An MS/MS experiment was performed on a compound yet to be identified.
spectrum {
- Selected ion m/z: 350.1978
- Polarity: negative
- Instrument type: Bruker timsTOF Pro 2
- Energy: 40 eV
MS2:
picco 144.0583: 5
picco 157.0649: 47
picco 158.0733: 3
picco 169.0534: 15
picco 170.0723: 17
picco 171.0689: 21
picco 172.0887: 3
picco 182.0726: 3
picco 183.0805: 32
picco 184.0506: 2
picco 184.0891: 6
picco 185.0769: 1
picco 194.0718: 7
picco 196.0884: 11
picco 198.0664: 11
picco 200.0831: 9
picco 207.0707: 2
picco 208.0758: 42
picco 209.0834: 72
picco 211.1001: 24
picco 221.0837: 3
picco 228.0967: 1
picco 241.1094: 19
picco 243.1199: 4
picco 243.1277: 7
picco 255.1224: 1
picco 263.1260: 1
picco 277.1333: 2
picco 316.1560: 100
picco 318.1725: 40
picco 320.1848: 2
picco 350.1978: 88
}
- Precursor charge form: [M-H]-
- what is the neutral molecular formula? C20H25N5O
- Predicted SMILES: CCn1cccc1CN1CC(OC)CC1c1nc(-c2cccnc2)c[nH]1
- Proper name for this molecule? 3-{2-[(2S,4R)-1-[(1-ethyl-1H-pyrrol-2-yl)methyl]-4-methoxypyrrolidin-2-yl]-1H-imidazol-4-yl}pyridine
